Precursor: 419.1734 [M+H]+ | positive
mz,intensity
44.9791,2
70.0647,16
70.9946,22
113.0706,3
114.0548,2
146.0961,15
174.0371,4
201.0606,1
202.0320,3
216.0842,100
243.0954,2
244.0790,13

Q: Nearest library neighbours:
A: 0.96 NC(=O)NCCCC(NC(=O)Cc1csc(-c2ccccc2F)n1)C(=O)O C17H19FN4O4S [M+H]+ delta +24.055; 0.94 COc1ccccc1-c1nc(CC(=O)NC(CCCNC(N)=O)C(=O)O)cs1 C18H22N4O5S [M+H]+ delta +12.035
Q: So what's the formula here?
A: C20H26N4O4S
Q: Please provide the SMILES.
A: CC(C)c1ccc(-c2nc(CC(=O)NC(CCCNC(N)=O)C(=O)O)cs2)cc1
Q: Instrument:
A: Orbitrap ID-X
Q: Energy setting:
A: 60% (normalized)
